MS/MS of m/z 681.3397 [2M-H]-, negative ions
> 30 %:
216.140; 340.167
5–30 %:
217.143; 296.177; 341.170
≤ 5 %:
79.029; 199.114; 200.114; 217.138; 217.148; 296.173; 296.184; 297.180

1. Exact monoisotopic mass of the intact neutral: 341.1739
2. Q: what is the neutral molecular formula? C19H23N3O3
3. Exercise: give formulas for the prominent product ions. 340.167 C19H22N3O3-; 296.177 C18H22N3O-; 216.140 C14H18NO-
4. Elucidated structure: O=C(O)Cn1ccc(NC(=O)CC2CCC(c3ccccc3)CC2)n1
5. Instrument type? Bruker timsTOF Pro 2
6. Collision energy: 40 eV
7. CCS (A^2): 266.2
